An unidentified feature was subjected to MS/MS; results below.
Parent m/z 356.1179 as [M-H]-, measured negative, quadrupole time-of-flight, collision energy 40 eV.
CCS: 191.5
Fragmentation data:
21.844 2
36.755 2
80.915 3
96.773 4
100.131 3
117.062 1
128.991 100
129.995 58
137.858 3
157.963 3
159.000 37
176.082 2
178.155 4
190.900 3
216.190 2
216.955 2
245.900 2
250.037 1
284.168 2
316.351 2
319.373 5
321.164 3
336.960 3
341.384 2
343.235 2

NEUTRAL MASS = 357.1255
PRECURSOR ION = C16H20ClFN3O3-
FRAGMENTS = 159.000 C10H4Cl-, 128.991 C6H3ClF-
FORMULA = C16H21ClFN3O3
RDBE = 7
GROUPS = amide; imide; secondary amine; urea; benzene ring; aryl fluoride; aryl chloride
SMILES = CCNC(=O)NC(=O)C(C)NC1CCOC1c1ccc(Cl)c(F)c1
